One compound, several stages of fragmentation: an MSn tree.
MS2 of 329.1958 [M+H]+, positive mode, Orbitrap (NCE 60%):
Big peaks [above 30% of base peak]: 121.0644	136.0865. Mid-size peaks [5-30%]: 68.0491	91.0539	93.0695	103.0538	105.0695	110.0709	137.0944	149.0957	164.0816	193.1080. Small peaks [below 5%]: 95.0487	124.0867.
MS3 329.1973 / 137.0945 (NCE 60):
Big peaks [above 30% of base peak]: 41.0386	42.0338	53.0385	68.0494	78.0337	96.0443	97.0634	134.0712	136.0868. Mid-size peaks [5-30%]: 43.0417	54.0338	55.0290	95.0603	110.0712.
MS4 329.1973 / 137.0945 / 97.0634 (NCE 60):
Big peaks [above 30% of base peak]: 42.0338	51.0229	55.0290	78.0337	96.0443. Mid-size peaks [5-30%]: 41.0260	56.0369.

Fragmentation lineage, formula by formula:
C18H25N4O2+, minus C11H14NO2 gives C7H11N3+, minus C3H4 gives C4H7N3+
What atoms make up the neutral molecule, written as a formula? C18H24N4O2
Report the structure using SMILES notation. C1Cc2nc(C)nn2CC1C(=O)NCCc1ccccc1OCC
